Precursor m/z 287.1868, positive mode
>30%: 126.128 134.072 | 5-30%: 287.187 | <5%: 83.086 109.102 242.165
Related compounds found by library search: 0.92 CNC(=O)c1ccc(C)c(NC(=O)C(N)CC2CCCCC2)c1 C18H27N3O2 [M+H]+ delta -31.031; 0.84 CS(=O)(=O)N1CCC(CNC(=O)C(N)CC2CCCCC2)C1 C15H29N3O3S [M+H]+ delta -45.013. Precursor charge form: [M+H]+. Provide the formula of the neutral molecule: C16H22N4O. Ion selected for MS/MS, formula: C16H23N4O+. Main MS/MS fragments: 134.072 C7H8N3+; 126.128 C8H16N+. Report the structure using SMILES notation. NC(CC1CCCCC1)C(=O)Nc1ccc2c[nH]nc2c1. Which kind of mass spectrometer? Bruker timsTOF Pro 2. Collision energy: 20 eV. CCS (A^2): 183.2.
